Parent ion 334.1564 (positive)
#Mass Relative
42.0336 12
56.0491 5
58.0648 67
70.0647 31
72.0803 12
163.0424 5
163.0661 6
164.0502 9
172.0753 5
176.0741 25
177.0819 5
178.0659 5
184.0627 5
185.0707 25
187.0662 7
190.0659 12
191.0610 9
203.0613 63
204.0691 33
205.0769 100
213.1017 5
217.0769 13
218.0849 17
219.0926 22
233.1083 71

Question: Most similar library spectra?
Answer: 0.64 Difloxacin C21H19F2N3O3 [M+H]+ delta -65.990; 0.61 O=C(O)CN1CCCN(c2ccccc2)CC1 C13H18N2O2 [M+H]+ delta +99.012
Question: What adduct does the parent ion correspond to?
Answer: [M+H]+
Question: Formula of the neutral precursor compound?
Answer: C17H20FN3O3
Question: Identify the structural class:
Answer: Organoheterocyclic compounds > Quinolines and derivatives > Quinoline carboxylic acids
Question: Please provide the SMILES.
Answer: CCn1cc(C(=O)O)c(=O)c2cc(F)c(N3CCN(C)CC3)cc21
Question: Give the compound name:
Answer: Pefloxacin
Question: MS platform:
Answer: Orbitrap ID-X
Question: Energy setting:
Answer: NCE 60%
